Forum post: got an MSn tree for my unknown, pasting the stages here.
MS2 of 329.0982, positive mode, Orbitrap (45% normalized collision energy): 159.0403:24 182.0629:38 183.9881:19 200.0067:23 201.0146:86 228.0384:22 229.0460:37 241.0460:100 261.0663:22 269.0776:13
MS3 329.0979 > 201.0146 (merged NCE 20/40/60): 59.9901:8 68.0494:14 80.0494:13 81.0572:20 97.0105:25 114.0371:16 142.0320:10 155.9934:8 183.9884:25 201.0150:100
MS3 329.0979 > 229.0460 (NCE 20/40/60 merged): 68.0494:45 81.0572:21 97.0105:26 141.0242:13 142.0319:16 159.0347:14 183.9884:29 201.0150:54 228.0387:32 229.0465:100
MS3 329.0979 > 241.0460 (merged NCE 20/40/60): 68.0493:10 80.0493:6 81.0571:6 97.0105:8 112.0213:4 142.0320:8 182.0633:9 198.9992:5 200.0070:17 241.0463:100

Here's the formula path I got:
C14H21N2O3S2+ -(C5H8O2)-> C9H13N2OS2+
C14H21N2O3S2+ -(C4H8O2)-> C10H13N2OS2+
Q: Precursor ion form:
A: [M+H]+
Q: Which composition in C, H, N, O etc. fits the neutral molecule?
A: C14H20N2O3S2
Q: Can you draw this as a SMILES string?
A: O=C(NCC1CCN(S(=O)(=O)C2CC2)CC1)c1ccsc1
